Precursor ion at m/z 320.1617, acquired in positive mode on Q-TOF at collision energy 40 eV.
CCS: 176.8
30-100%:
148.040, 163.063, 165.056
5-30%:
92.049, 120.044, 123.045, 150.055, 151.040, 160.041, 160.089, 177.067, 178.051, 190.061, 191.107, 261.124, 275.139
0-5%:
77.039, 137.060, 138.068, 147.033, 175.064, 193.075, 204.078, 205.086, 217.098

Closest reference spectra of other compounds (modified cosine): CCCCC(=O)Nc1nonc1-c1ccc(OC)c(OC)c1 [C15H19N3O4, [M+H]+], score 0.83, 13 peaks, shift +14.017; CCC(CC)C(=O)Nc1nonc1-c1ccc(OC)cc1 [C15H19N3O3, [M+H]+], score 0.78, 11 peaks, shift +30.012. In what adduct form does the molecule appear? [M+H]+. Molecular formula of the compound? C16H21N3O4. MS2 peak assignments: 204.078 C10H10N3O2+; 190.061 C9H8N3O2+; 177.067 C9H9N2O2+; 160.041 C9H6NO2+; 138.068 C6H8N3O+; 137.060 C8H9O2+; 123.045 C7H7O2+. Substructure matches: amide, methoxy, benzene ring. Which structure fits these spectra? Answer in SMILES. CCC(CC)C(=O)Nc1nonc1-c1ccc(OC)c(OC)c1.
